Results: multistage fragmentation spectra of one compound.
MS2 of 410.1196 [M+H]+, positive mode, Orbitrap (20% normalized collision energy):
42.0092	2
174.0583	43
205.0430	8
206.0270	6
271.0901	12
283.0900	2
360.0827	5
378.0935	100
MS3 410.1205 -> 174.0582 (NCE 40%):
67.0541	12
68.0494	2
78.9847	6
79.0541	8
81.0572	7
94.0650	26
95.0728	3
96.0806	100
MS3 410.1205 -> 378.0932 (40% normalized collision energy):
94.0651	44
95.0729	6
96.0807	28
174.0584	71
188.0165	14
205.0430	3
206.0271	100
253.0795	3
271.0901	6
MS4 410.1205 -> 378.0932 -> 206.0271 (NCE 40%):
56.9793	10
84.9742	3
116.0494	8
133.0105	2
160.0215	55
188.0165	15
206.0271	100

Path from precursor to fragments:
C18H24N3O4S2+ -(C11H12N2O2S)-> C7H12NO2S+
C18H24N3O4S2+ -(CH4O)-> C17H20N3O3S2+ -(C7H12N2OS)-> C10H8NO2S+
Provide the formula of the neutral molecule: C18H23N3O4S2. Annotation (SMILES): COC1(CNC(=O)c2csc(-c3ccccc3)n2)CCN(S(C)(=O)=O)CC1.
